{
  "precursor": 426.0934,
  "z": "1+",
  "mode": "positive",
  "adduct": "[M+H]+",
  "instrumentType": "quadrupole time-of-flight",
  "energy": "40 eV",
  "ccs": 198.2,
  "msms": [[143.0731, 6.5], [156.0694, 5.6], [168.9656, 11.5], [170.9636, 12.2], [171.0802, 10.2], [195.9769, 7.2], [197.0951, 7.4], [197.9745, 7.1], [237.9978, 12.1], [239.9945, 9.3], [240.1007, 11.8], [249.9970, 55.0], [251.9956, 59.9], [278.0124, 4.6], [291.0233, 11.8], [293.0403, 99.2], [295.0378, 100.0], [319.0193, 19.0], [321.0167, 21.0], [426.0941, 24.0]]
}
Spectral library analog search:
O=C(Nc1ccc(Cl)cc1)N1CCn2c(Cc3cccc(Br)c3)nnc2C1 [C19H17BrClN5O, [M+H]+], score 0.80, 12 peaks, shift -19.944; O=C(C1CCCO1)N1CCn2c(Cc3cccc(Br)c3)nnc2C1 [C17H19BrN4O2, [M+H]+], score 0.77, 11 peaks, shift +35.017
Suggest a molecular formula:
C20H20BrN5O
Peak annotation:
319.0193 C13H12BrN4O+; 293.0403 C12H14BrN4+; 249.9970 C10H9BrN3+
Any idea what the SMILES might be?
C1CN(C(=O)Nc2ccccc2C)Cc2nnc(Cc3cccc(Br)c3)n21
